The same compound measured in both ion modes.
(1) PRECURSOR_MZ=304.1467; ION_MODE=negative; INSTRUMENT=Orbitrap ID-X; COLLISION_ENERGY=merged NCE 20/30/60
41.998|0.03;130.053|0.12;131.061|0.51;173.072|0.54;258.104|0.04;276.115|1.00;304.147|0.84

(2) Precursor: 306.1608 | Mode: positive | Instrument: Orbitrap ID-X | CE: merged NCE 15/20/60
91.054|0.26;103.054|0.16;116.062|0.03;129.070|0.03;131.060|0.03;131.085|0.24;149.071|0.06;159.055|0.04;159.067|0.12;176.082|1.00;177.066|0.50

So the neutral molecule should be 305.1540 from 304.1467 as [M-H]-, 305.1535 from 306.1608 as [M+H]+.
{"formula": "C19H19N3O", "fragments": "from the [M+H]+ precursor, 176.082 C9H10N3O+; 159.055 C9H7N2O+; 131.085 C10H11+; 103.054 C8H7+; 91.054 C7H7+", "smiles": "Cc1nc2c(C(=O)NC3(c4ccccc4)CCC3)cccc2[nH]1", "name": "2-methyl-N-(1-phenylcyclobutyl)-1H-1,3-benzodiazole-4-carboxamide"}
